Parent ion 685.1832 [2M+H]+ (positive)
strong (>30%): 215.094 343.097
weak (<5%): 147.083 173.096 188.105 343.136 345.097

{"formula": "C17H15ClN4O2", "smiles": "Cn1cnnc1-c1cccc(NC(=O)COc2ccccc2Cl)c1", "instrument": "Bruker timsTOF Pro 2", "collision_energy": "60 eV", "ccs": "248.3"}
